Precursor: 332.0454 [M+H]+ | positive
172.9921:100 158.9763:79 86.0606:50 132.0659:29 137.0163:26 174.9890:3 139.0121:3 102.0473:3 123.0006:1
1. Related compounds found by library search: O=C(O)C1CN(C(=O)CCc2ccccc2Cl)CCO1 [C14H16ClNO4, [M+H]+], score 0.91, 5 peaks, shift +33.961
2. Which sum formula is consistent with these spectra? C14H15Cl2NO4
3. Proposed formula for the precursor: C14H16Cl2NO4+
4. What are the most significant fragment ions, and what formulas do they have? 172.9921 C8H7Cl2+, 158.9763 C7H5Cl2+, 137.0163 C8H6Cl+, 132.0659 C5H10NO3+, 86.0606 C4H8NO+
5. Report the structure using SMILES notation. Clc1ccc(CCC(=O)N2CCOC(C(=O)O)C2)c(Cl)c1
6. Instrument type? Bruker timsTOF Pro 2
7. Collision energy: 40 eV
8. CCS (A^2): 163.5
